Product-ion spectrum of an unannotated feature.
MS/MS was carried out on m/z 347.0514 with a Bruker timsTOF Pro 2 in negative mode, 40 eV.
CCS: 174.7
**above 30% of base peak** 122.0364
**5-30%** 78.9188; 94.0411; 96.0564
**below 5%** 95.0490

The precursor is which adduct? [M-H]-
Which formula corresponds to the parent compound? C15H17BrN4O
Q: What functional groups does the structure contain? amide, benzene ring, aryl bromide
Best-matching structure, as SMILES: Cc1n[nH]c(CC(=O)N2CC(Cc3ccc(Br)cc3)C2)n1
